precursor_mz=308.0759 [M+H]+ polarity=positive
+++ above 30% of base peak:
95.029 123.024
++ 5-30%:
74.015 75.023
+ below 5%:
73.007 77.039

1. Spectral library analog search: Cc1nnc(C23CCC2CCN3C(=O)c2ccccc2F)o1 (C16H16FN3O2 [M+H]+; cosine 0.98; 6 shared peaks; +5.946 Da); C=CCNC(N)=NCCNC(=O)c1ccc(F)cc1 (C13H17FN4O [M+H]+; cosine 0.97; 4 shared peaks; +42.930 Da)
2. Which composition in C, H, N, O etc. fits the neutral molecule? C15H14FNO3S
3. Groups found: amide, sulfone, benzene ring, aryl fluoride
4. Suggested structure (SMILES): O=C(NCCS(=O)(=O)c1ccccc1)c1ccccc1F
5. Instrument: Bruker timsTOF Pro 2
6. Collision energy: 60 eV
